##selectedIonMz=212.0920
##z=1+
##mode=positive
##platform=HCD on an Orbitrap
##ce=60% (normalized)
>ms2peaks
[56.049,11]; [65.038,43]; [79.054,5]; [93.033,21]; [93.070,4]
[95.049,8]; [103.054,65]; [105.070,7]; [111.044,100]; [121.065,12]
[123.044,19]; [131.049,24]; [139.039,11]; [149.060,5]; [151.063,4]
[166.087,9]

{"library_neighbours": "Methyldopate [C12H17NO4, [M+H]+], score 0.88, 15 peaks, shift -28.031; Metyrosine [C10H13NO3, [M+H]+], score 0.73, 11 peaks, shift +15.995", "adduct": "[M+H]+", "neutral_mass": "211.0845", "candidate_formulas": "C10H13NO4 (+1.3 ppm), C8H15F2NOS (+2.3 ppm), C7H14FNO5 (-4.2 ppm)", "formula": "C10H13NO4", "smiles": "CC(N)(Cc1ccc(O)c(O)c1)C(=O)O", "name": "methyldopa"}
